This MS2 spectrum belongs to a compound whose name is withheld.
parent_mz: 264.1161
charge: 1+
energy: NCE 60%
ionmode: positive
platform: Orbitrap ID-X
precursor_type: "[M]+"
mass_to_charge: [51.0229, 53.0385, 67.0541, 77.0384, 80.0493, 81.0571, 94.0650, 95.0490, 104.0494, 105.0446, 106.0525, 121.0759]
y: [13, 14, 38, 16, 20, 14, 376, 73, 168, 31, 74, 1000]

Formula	C13H18N3OS+
Smiles	Cc1ccc(C[n+]2csc(CCO)c2C)c(N)n1
